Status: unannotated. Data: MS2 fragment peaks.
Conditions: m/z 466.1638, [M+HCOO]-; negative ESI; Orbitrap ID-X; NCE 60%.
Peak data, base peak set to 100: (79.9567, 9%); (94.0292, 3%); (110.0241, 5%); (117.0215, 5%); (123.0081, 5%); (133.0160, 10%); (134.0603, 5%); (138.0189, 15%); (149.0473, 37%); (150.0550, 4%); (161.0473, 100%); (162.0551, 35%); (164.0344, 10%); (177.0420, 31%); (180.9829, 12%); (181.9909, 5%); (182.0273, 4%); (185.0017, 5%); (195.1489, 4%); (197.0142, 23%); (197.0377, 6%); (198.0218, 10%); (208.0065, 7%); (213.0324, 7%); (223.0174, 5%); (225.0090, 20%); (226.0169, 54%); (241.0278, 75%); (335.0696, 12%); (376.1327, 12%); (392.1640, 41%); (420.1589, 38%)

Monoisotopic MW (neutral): 421.1671. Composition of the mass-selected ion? C21H28N3O7S-. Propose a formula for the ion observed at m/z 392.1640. C19H26N3O4S-. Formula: C20H27N3O5S. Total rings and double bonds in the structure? 9. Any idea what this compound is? N-cyclopentyl-1-[(2-methyl-3-oxo-3,4-dihydro-2H-1,4-benzoxazin-6-yl)sulfonyl]piperidine-4-carboxamide. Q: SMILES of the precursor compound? C1(C)Oc2ccc(S(=O)(=O)N3CCC(C(=O)NC4CCCC4)CC3)cc2NC1=O.
